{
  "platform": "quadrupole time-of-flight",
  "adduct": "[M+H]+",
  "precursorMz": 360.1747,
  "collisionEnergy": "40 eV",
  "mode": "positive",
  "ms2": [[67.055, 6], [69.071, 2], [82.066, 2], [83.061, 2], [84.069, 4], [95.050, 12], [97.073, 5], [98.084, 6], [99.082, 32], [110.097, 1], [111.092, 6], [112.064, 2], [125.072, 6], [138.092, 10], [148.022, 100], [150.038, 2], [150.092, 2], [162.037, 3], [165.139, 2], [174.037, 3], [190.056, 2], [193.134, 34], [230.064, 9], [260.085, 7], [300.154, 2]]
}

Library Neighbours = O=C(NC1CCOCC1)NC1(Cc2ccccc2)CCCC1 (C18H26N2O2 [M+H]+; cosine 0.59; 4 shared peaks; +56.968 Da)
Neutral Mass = 359.1667
Candidate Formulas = C19H25N3O2S (+1.9 ppm), C24H22FNO (-3.1 ppm), C14H26ClN7S (+4.3 ppm), C11H26FN5O5S (+9.9 ppm); 65 CHNOPSFCl formulas within 10 ppm
Formula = C19H25N3O2S
Smiles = COC(C)(C(=O)N1CCN(Cc2nc3ccccc3s2)CC1)C1CC1
